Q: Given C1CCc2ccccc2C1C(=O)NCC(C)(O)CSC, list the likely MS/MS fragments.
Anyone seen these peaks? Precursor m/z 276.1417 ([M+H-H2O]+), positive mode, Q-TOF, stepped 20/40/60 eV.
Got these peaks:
276.1429|16%(C16H22NOS+) 228.1391|7%(C15H18NO+) 131.0860|100%(C10H11+) 129.0699|10%(C10H9+) 116.0634|9%(C9H8+) 108.0820|7%(C7H10N+) 101.0422|9%(C5H9S+) 91.0547|39%(C7H7+) 70.0655|8%(C4H8N+)
